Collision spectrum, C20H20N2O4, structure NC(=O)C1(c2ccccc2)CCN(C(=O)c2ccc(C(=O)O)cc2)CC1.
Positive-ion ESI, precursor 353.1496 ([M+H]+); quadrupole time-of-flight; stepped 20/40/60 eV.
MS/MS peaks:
mass_to_charge = np.array([149.024,308.129,121.029,353.151,178.050,143.086,128.063,105.034,93.034,65.039])
RelativeIntensity = np.array([100,92,19,14,12,8,5,4,3,2])
ann = ["C8H5O3+","C19H18NO3+","C7H5O2+","C20H21N2O4+","C9H8NO3+","C11H11+","C10H8+","C7H5O+","C6H5O+",""]
